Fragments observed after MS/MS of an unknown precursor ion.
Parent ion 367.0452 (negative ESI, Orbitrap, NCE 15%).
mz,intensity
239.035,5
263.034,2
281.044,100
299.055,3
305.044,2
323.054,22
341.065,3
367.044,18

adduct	[M-H]-
precursor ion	C19H11O8-
fragments	323.054 C18H11O6-, 299.055 C16H11O6-, 281.044 C16H9O5-, 239.035 C14H7O4-
formula	C19H12O8
rdbe	14
smiles	c12cc(C(=O)O)cc(OC(C)=O)c1C(=O)c1c(OC(C)=O)cccc1C2=O
name	Diacerein
